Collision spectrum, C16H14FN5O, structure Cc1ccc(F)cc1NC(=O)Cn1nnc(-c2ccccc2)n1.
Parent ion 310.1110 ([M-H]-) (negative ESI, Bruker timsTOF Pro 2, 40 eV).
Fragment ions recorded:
mz,intensity,formula
89.0398,22,C7H5-
102.0360,39,
104.0493,4,C7H6N-
117.0465,100,
119.0512,5,C8H7O-
124.0572,10,C7H7FN-
134.0411,7,C8H5FN-
145.0526,30,
